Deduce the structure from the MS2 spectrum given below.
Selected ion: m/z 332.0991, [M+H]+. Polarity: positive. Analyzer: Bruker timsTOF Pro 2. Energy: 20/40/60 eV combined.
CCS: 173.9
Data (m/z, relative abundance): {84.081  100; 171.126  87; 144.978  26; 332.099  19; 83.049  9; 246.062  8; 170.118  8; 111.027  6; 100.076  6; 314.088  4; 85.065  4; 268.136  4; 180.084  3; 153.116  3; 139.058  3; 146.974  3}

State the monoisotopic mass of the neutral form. 331.0912. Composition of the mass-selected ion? C14H22NO4S2+. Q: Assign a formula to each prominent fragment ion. 171.126 C9H17NO2+; 144.978 C5H5OS2+; 84.081 C5H10N+. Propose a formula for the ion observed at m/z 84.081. C5H10N+. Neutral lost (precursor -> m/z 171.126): C5H5O2S2. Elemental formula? C14H21NO4S2. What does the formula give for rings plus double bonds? 5. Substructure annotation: sulfonamide; morpholine; thiophene. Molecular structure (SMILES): Cc1csc(S(=O)(=O)N2CC(C)(C)OC3(CCOC3)C2)c1.
